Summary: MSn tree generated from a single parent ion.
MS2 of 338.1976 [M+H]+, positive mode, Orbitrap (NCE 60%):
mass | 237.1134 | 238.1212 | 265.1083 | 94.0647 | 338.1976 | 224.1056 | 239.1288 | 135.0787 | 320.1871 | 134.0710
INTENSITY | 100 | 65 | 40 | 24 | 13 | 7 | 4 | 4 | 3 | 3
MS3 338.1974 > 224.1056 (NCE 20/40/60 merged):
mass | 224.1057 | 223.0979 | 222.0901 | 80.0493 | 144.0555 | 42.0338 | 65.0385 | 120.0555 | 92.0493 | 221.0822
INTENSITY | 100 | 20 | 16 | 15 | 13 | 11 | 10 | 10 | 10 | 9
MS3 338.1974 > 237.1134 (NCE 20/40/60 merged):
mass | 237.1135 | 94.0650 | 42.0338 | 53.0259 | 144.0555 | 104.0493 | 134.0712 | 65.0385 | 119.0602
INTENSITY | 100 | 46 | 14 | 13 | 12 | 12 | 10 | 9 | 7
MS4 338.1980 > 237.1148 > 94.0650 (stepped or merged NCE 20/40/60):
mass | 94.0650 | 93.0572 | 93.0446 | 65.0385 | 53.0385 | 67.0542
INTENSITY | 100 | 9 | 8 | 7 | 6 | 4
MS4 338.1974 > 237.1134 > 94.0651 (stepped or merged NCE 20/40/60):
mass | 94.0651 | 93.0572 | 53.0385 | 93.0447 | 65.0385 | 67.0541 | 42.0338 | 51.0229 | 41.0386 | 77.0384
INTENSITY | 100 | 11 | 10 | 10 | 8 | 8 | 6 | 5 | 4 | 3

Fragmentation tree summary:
C19H24N5O+ -(C6H12NO)-> C13H12N4+
C19H24N5O+ -(C5H11NO)-> C14H13N4+ -(C8H5N3)-> C6H8N+
FORMULA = C19H23N5O
SMILES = CCCCNC(=O)Cc1c(C)nc2nc(-c3ccccc3)nn2c1C
NAME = N-BUTYL-2-{5,7-DIMETHYL-2-PHENYL-[1,2,4]TRIAZOLO[1,5-A]PYRIMIDIN-6-YL}ACETAMIDE
